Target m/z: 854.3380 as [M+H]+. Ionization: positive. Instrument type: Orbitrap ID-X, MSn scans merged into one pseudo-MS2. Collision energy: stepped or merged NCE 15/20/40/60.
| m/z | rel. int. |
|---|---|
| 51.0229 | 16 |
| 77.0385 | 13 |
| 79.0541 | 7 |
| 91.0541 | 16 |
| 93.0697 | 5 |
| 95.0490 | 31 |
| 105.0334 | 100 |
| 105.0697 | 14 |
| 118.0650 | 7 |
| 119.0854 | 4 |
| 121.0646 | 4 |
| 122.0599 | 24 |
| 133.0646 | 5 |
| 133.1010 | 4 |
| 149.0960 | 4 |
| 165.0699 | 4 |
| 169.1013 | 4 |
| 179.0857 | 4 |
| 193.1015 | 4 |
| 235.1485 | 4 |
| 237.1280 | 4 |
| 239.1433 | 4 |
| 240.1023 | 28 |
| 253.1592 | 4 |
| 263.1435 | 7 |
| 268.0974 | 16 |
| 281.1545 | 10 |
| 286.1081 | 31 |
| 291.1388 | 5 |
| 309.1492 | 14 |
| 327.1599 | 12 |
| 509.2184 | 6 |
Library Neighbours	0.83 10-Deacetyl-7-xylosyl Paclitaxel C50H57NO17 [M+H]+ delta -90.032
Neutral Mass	853.3310
Formula	C47H51NO14
Smiles	CC(=O)OC1C(=O)C2(C)C(O)CC3OCC3(OC(C)=O)C2C(OC(=O)c2ccccc2)C2(O)CC(OC(=O)C(O)C(NC(=O)c3ccccc3)c3ccccc3)C(C)=C1C2(C)C
Name	7-Epitaxol
